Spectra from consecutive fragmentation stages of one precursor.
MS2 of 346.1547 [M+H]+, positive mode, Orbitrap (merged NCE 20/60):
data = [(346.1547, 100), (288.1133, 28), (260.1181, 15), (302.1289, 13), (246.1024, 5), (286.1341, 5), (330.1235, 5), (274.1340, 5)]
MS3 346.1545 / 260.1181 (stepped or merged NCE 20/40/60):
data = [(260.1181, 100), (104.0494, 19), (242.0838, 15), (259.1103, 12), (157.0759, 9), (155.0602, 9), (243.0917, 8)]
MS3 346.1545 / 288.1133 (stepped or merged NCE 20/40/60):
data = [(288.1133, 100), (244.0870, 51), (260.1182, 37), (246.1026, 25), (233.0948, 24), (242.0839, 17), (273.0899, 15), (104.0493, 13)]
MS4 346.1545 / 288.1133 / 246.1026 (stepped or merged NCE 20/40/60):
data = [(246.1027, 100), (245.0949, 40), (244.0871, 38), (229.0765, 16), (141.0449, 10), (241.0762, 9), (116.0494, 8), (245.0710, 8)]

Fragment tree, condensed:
C21H20N3O2+, minus C4H6O2 gives C17H14N3+
C21H20N3O2+, minus C3H6O gives C18H14N3O+
Based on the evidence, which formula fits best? C21H19N3O2. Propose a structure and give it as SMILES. CCc1c(-c2ccccc2)nc(N)c(C#N)c1-c1ccc(O)c(OC)c1.
